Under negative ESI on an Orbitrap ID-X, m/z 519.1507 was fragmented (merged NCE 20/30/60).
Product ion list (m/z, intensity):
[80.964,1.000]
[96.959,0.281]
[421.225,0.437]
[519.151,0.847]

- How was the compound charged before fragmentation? [M+Cl]-
- Which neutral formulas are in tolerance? C23H30ClF5O3 (+1.9 ppm), C25H31ClF2O5 (-3.1 ppm), C21H27ClF6N4 (-3.2 ppm), C21H35ClFO7P (+4.1 ppm); 163 CHNOPSFCl formulas within 5 ppm
- Give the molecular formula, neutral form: C25H31ClF2O5
- Determine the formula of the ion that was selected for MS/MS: C25H31Cl2F2O5-
